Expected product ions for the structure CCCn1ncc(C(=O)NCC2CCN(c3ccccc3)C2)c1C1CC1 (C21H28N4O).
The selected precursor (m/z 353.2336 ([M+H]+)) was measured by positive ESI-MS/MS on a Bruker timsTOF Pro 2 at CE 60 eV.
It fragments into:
80.0498 65 C5H6N+
107.0609 100 C6H7N2+
108.0450 3 C6H6NO+
135.0561 22 C7H7N2O+
149.1083 39 C9H13N2+
177.1031 5 C10H13N2O+
Collision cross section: 190.3
